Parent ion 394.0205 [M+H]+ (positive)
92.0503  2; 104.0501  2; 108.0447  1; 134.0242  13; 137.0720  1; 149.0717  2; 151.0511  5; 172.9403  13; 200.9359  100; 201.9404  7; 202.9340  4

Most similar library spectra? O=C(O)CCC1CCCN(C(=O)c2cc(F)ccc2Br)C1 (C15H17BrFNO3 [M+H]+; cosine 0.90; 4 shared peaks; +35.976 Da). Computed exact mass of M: 393.0124. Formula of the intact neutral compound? C16H13BrFN3O3. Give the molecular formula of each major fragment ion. 200.9359 C7H3BrFO+, 172.9403 C6H3BrF+, 134.0242 C7H4NO2+. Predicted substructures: amide; benzene ring; pyrrolidine; aryl fluoride; aryl bromide. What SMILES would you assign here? NC(=O)c1ncoc1C1C2CC1N(C(=O)c1cc(F)ccc1Br)C2. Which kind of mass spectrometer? Bruker timsTOF Pro 2. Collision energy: 40 eV. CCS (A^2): 167.1.
